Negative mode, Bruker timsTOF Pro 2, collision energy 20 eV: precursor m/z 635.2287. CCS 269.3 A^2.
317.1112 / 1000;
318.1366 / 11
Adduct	[2M-H]-
Neutral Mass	318.1184
Formula	C12H22N4O2S2
Fragments	317.1112 C12H21N4O2S2-
